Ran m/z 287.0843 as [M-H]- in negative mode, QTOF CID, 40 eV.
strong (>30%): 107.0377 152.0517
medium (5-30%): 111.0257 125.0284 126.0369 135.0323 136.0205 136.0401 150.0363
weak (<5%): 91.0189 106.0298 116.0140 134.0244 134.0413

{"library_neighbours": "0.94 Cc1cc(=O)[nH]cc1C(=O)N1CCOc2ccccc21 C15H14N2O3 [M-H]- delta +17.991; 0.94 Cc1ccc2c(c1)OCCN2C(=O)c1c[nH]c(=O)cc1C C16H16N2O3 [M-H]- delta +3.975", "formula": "C15H13FN2O3", "smiles": "Cc1cc(=O)[nH]cc1C(=O)N1CCOc2cc(F)ccc21"}
